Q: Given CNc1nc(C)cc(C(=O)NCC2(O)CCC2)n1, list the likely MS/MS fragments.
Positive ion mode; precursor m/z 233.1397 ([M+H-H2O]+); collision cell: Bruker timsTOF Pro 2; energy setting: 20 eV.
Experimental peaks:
87.0920:32 95.0612:10 107.0486:5 122.0728:75 124.0871:5 149.0824:11 150.0659:5 167.0932:32 177.1025:18 199.0959:16 205.1452:27 215.1287:78 233.1392:100
